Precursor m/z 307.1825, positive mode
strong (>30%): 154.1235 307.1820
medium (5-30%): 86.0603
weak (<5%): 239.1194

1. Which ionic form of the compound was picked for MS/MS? [M+H]+
2. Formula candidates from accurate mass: C17H23FN2O2 (+2.8 ppm), C12H23F5N2O (+7.1 ppm), C14H27FN2O2S (-8.2 ppm), C12H21F3N6 (-9.0 ppm); 19 CHNOPSFCl formulas within 10 ppm
3. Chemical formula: C17H23FN2O2
4. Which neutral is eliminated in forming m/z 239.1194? C5H8
5. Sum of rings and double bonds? 7
6. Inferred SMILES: Cc1ccc(NC(=O)C2COCCN2C2CCCC2)cc1F
7. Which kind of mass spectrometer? Bruker timsTOF Pro 2
8. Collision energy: 20 eV
9. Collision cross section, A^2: 176.2
